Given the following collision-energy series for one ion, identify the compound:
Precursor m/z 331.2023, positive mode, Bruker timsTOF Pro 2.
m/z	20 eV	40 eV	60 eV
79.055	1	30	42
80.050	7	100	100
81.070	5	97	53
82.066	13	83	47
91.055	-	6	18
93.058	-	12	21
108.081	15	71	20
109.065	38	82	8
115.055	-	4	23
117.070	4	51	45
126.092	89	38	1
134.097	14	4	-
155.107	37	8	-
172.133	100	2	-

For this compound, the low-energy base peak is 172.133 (C9H18NO2+) and the high-energy base peak is 80.050 (C5H6N+).
ADDUCT: [M+H]+
FRAGMENTS: 172.133 C9H18NO2+, 155.107 C9H15O2+, 134.097 C9H12N+, 126.092 C7H12NO+, 117.070 C9H9+, 115.055 C9H7+, 109.065 C7H9O+, 108.081 C7H10N+
FORMULA: C19H26N2O3
SMILES: c12ccccc1CC(NC(=O)NC1CC(OCC)C13CCCO3)C2
